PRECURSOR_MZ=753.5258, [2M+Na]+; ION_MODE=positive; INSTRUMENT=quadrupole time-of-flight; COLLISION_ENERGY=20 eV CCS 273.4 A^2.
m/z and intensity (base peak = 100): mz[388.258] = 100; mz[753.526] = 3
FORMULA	C20H35N3O3
FRAGMENTS	388.258 C20H35N3NaO3+
